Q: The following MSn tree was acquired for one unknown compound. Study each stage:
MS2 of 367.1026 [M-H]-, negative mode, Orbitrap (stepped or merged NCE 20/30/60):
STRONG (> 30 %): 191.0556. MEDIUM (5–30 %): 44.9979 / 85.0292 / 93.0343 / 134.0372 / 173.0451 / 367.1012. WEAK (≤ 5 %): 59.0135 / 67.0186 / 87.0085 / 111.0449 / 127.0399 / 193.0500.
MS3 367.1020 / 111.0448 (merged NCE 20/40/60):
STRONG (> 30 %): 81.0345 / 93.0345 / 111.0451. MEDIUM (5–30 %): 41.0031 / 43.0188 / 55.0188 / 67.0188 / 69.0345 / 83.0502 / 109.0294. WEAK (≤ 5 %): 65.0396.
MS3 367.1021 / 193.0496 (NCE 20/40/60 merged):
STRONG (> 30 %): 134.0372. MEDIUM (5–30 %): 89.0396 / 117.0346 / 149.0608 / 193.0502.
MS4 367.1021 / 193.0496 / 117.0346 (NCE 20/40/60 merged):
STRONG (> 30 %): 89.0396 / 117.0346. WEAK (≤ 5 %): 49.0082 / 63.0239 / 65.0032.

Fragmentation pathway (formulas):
C17H19O9-, minus C11H12O7 gives C6H7O2-
C17H19O9-, minus C7H10O5 gives C10H9O4-, minus C2H4O3 gives C8H5O-
1. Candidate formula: C17H20O9
2. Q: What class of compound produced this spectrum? Alcohols and polyols
3. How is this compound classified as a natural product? Shikimates and Phenylpropanoids > Phenylpropanoids (C6-C3) > Cinnamic acids and derivatives
4. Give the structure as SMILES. COc1cc(C=CC(=O)OC2CC(O)(C(=O)O)CC(O)C2O)ccc1O
